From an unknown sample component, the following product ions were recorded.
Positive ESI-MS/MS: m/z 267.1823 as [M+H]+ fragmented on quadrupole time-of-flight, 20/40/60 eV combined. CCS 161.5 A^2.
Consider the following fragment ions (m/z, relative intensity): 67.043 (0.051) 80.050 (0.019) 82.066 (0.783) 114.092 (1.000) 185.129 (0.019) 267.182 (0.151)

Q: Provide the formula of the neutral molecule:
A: C13H22N4O2
Q: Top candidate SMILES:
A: c1c(C)cnn1CCNC(=O)C1CC(OC)CN1C
